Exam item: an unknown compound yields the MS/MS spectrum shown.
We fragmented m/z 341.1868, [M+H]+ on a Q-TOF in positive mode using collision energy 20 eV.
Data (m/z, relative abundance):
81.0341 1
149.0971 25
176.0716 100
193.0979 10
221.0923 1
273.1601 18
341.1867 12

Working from [M+H]+: M = 341.1868 - 1.0073 = 340.1795 Da.
41 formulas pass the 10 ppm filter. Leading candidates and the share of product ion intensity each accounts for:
C20H24N2O3 +2.4 ppm, 100%
C15H25ClN6O +5.0 ppm, 100%
C14H25N6O2P +5.5 ppm, 100%
Rather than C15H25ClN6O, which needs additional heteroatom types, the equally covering C20H24N2O3 is selected (+2.4 ppm, RDBE 10).
Key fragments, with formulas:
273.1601 C16H21N2O2+, loss of C4H4O
193.0979 C10H13N2O2+, loss of C10H12O
176.0716 C10H10NO2+, loss of C10H15NO
149.0971 C10H13O+, loss of C10H12N2O2
Note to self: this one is CC(=O)NCc1ccc(C(=O)N2CCC(C)CC2c2ccco2)cc1, C20H24N2O3.
